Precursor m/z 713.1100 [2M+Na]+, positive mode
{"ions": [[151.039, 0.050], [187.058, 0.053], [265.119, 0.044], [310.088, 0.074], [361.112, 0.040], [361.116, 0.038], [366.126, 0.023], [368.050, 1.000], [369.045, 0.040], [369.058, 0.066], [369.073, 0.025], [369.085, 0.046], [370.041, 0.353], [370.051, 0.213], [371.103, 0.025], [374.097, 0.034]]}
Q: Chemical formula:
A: C13H11ClF3N5O
Q: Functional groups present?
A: amide; pyridine; trifluoromethyl; aryl chloride
Q: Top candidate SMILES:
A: O=C(Nc1nnc2n1CCCC2)c1ncc(C(F)(F)F)cc1Cl
Q: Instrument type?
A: Bruker timsTOF Pro 2
Q: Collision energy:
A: 60 eV
Q: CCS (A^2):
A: 264.0
